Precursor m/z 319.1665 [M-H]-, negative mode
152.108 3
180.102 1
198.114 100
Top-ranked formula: C17H24N2O4
Can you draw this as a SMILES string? Cc1cc(C)c(C(=O)N2CCC(C3CCC(C(=O)O)O3)CC2)[nH]1
Which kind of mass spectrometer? Bruker timsTOF Pro 2
CE: 40 eV
Collision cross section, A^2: 186.1
